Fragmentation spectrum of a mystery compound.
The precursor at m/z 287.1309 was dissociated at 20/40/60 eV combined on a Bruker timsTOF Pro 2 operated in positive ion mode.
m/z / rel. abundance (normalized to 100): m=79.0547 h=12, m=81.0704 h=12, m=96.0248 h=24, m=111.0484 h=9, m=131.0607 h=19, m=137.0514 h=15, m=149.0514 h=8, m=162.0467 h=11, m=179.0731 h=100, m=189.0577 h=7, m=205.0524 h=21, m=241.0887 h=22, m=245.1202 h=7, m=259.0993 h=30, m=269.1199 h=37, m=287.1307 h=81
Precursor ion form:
[M+H]+
Which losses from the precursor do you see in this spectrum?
H2O (water) to 269.1199, C2H4 (ethylene) to 259.0993
Provide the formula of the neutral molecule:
C15H15FN4O
2D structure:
O=C(Nc1ccn(-c2ncccc2F)n1)C1CC12CCC2
